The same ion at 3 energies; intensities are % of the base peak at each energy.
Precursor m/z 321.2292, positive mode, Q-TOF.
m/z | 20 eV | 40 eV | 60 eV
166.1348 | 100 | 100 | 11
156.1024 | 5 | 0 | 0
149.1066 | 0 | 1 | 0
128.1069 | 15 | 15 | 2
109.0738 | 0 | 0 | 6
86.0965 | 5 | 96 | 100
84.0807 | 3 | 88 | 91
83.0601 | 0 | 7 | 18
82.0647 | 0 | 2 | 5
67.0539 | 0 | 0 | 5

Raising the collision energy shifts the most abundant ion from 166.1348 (C9H16N3+) to 86.0965 (C5H12N+).
adduct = [M+H]+
formula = C17H28N4O2
smiles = CC(=O)NC(CC(C)C)C(=O)N1CCC(c2c[nH]nc2C)CC1
name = N-[(2S)-4-methyl-1-[4-(3-methyl-1H-pyrazol-4-yl)piperidin-1-yl]-1-oxopentan-2-yl]acetamide
